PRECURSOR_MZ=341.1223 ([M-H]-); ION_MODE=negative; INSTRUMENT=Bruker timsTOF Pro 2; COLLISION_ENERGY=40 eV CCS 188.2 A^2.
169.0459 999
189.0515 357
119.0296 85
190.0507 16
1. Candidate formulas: C20H20ClFN2 (-1.0 ppm), C18H16F2N4O (+1.0 ppm), C16H24ClN2O2P (+9.3 ppm); 71 CHNOPSFCl formulas within 10 ppm
2. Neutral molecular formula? C18H16F2N4O
3. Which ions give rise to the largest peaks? 189.0515 C12H7F2-, 169.0459 C12H6F-
4. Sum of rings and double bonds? 12
5. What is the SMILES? Cc1nnc(CNC(=O)c2ccc(-c3ccc(F)cc3)cc2F)n1C
